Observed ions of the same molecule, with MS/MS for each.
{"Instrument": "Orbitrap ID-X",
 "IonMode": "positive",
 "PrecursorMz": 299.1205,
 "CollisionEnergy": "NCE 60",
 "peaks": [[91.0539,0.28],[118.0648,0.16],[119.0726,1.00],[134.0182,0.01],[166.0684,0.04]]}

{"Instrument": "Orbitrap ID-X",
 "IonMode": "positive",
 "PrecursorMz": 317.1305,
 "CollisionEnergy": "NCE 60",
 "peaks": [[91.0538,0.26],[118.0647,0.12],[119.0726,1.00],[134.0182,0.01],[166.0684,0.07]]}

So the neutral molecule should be 316.1238 from 299.1205 as [M+H-H2O]+; 316.1232 from 317.1305 as [M+H]+.
{"formula": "C17H20N2O2S", "fragments": "from the [M+H-H2O]+ precursor, 166.0684 C9H12NS+, 119.0726 C8H9N+, 118.0648 C8H8N+, 91.0539 C7H7+", "smiles": "CSc1ccc(C(O)CNC(=O)NCc2ccccc2)cc1"}
